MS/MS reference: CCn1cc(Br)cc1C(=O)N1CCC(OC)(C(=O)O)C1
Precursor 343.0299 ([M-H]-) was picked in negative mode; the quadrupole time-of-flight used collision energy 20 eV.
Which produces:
Intense [above 30% of base peak] at m/z 343.030, 299.040, 271.009.
Moderate [5-30%] at m/z 171.977, 143.946.
Faint [below 5%] at m/z 267.014.
